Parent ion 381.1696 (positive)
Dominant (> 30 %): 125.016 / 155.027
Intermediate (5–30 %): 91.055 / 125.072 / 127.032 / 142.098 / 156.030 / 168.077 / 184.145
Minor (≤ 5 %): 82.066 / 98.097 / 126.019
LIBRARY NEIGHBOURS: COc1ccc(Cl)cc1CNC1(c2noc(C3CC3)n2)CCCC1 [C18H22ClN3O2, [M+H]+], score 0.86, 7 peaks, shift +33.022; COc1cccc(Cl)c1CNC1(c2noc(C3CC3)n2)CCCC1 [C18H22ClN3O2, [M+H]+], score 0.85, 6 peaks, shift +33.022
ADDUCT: [M+H]+
CANDIDATE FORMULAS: C17H17FN10 (+0.4 ppm), C16H29F5S2 (-2.0 ppm), C18H25ClN4O3 (+2.1 ppm), C16H30ClN2O4P (-2.2 ppm), C15H25FN2O8 (+7.4 ppm); 102 CHNOPSFCl formulas within 10 ppm
FORMULA: C18H25ClN4O3
FRAGMENTS: 184.145 C9H18N3O+, 168.077 C7H10N3O2+, 155.027 C8H8ClO+, 142.098 C6H12N3O+, 127.032 C7H8Cl+, 125.072 C6H9N2O+, 125.016 C7H6Cl+, 91.055 C7H7+
DIAGNOSTIC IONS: 125.016 = chlorobenzyl; 91.055 = benzyl/tropylium
RDBE: 8
SMILES: COc1ccc(Cl)cc1CNC(=O)N1CCC2C(C1)NC(=O)N2C(C)C
INSTRUMENT: Bruker timsTOF Pro 2
COLLISION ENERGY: 40 eV
CCS: 180.6
